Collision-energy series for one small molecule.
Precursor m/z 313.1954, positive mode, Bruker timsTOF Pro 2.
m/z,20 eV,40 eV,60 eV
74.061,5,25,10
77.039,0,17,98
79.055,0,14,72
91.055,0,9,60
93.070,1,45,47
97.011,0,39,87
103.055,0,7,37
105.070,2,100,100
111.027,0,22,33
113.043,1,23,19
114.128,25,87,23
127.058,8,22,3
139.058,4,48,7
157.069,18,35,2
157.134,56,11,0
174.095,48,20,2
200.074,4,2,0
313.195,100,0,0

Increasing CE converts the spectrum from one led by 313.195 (C16H29N2O2S+) to one led by 105.070 (C8H9+).
ADDUCT: [M+H]+
FRAGMENTS: 174.095 C8H16NOS+; 157.134 C8H17N2O+; 157.069 C8H13OS+; 139.058 C8H11S+; 127.058 C7H11S+; 114.128 C7H16N+; 113.043 C6H9S+; 111.027 C6H7S+
FORMULA: C16H28N2O2S
SMILES: CCCC1(CNC(=O)NC2CCOC3(CCSC3)C2)CC1
